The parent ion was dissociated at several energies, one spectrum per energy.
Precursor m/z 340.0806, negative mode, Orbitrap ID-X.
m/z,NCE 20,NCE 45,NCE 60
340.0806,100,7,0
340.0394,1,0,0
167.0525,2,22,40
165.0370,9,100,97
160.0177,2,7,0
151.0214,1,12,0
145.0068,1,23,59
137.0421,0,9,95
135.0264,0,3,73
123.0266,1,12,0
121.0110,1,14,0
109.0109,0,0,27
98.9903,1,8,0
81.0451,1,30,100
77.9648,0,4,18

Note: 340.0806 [C14H18N3O3S2-] is the top peak at low CE, replaced by 81.0451 [C4H5N2-] once the energy is high.
Question: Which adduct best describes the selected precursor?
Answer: [M-H]-
Question: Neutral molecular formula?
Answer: C14H19N3O3S2
Question: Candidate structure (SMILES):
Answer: Cn1cc(S(=O)(=O)NCC2(c3cccs3)CCOCC2)cn1
